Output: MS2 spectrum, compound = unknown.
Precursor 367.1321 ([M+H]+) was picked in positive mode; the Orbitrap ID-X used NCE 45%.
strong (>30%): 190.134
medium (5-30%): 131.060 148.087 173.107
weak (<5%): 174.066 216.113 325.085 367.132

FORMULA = C20H19ClN4O
SMILES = CCCn1cnc2cc(CNC(=O)c3cc4cc(Cl)ccc4[nH]3)ccc21
NAME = 5-CHLORO-N-[(1-PROPYL-1H-1,3-BENZODIAZOL-5-YL)METHYL]-1H-INDOLE-2-CARBOXAMIDE
